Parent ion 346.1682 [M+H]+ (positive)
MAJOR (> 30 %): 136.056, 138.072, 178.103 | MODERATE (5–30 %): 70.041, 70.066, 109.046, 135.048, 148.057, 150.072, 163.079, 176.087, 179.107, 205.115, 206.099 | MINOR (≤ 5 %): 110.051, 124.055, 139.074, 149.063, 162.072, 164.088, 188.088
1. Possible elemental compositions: C14H21F2N5O3 (-0.9 ppm), C17H20FN5O2 (+2.4 ppm), C12H29ClN3O4P (+7.3 ppm), C14H24FN5O2S (-7.4 ppm), C12H18F3N9 (-8.1 ppm); 49 CHNOPSFCl formulas within 10 ppm
2. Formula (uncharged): C17H20FN5O2
3. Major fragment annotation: 178.103 C11H13FN+, 138.072 C8H9FN+, 136.056 C8H7FN+, 109.046 C7H6F+, 70.041 C2H4N3+
4. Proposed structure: Cc1cc(F)ccc1N1CCCC(NC(=O)CCn2cncn2)C1=O
5. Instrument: Bruker timsTOF Pro 2
6. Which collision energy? 60 eV
7. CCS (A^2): 174.5
